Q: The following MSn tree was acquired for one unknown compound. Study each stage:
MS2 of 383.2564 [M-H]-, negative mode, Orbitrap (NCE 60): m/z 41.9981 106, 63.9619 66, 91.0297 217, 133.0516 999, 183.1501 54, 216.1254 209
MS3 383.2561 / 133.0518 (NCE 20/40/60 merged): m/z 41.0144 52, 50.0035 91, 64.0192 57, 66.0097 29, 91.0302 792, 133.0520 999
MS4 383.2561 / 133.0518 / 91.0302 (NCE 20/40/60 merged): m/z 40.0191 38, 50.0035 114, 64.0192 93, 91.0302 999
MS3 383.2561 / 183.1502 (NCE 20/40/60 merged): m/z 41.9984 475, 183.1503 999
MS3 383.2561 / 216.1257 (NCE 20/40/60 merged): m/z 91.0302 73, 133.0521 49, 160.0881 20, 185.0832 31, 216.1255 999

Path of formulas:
C21H31N6O-, minus C15H26N2O gives C6H5N4-, minus CH2N2 gives C5H3N2-
C21H31N6O-, minus C11H12N4 gives C10H19N2O-
C21H31N6O-, minus C10H17NO gives C11H14N5-
Q: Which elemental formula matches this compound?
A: C21H32N6O
Q: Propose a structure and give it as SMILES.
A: CC(C)CN1CCCC(C(=O)NCC(Nc2ncnn3cccc23)C2CC2)C1
